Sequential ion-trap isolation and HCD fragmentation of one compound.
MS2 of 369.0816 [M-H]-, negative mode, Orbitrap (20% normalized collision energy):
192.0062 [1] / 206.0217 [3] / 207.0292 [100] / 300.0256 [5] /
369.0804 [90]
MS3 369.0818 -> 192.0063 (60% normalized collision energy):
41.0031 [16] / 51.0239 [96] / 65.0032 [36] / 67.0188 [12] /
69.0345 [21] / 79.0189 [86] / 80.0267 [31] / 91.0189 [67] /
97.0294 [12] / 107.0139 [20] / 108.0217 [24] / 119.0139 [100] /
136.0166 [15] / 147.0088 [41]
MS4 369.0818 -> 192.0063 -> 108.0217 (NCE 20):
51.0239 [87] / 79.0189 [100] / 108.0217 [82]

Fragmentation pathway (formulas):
C16H17O10- -(C7H13O5)-> C9H4O5- -(C3O3)-> C6H4O2-
From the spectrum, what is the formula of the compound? C16H18O10. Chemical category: Coumarins and derivatives / Coumarin glycosides. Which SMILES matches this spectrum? COc1cc2ccc(=O)oc2c(OC2OC(CO)C(O)C(O)C2O)c1O. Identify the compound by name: Fraxin.
